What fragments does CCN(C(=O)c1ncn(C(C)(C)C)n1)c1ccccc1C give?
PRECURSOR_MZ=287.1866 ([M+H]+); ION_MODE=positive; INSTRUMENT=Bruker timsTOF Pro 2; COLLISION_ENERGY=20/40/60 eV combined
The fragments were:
91.0554  62 [C7H7+]
96.0203  119 [C3H2N3O+]
106.0662  40 [C7H8N+]
107.0740  26 [C7H9N+]
120.0816  65 [C8H10N+]
134.0611  167 [C8H8NO+]
136.1132  38 [C9H14N+]
162.0925  112 [C10H12NO+]
231.1259  1000 [C12H15N4O+]
287.1876  22 [C16H23N4O+]
Ion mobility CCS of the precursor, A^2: 164.4
